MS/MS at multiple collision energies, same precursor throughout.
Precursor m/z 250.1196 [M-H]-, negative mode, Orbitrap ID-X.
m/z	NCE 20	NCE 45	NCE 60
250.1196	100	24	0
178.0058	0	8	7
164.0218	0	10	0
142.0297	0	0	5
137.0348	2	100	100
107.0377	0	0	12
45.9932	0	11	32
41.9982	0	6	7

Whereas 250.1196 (C12H16N3O3-) is the most intense fragment under gentle conditions, 137.0348 (C6H5N2O2-) prevails under harsh ones.
{"fragments": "137.0348 C6H5N2O2-, 107.0377 C6H5NO-, 45.9932 NO2-", "formula": "C12H17N3O3", "smiles": "CC(C)CC(N)C(=O)Nc1ccc([N+](=O)[O-])cc1"}
